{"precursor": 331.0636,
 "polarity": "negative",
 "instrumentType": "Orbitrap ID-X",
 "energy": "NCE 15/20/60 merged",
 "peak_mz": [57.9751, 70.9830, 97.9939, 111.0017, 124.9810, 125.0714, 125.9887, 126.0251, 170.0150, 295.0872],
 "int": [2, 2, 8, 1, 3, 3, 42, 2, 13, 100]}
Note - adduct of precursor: [M+Cl]-. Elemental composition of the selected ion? C12H16ClN4O3S-. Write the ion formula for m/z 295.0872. C12H15N4O3S-. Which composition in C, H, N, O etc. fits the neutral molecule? C12H16N4O3S. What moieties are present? ester; aniline nitrogen; imidazole. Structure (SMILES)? CCOC(=O)c1ncn2nc(NCC3CCCO3)sc12.
